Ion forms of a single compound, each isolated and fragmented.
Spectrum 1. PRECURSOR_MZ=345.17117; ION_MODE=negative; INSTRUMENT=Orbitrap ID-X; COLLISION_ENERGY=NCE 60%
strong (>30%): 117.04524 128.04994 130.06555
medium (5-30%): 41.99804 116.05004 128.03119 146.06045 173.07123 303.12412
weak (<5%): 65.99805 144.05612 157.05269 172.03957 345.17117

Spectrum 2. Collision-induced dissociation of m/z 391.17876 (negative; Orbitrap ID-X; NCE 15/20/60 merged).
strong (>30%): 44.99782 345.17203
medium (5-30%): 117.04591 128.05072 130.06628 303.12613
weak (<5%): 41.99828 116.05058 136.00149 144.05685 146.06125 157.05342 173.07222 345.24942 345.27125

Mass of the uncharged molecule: 346.1784 from 345.17117 as [M-H]-; 346.1806 from 391.17876 as [M+HCOO]-.
1. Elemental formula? C21H22N4O
2. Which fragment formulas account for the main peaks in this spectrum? from the [M-H]- precursor, 173.07123 C10H9N2O-; 130.06555 C9H8N-; 128.04994 C9H6N-; 117.04524 C7H5N2-; 41.99804 CNO-
3. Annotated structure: c12ccccc1[nH]cc2CC(=O)NCc1ccc2c(c1)ncn2C(C)C
4. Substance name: 2-(1H-INDOL-3-YL)-N-{[1-(PROPAN-2-YL)-1H-1,3-BENZODIAZOL-5-YL]METHYL}ACETAMIDE
